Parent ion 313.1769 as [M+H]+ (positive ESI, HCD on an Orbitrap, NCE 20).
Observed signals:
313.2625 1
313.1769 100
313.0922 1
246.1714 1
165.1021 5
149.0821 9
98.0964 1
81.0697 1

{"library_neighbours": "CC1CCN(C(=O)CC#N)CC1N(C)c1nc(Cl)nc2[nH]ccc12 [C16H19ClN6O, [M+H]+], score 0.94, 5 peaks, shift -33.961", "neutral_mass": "312.1699", "formula": "C16H20N6O", "fragments": "165.1021 C9H13N2O+, 149.0821 C7H9N4+", "smiles": "CC1CCN(C(=O)CC#N)CC1N(C)c1ncnc2[nH]ccc12", "name": "Tofacitinib"}
